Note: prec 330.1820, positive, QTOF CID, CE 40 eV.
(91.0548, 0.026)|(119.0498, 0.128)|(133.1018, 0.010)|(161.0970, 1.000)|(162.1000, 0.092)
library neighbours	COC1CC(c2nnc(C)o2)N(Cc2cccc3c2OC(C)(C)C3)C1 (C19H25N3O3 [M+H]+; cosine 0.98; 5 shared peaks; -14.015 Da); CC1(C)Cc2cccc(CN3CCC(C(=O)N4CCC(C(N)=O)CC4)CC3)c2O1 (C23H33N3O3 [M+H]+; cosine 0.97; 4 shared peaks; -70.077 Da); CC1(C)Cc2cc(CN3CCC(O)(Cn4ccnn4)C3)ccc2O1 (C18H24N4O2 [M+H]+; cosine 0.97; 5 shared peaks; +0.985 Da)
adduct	[M+H]+
formula	C18H23N3O3
fragments	161.0970 C11H13O+, 119.0498 C8H7O+
rdbe	9
smiles	Cc1nnc(C2CC(O)CN2Cc2cccc3c2OC(C)(C)C3)o1
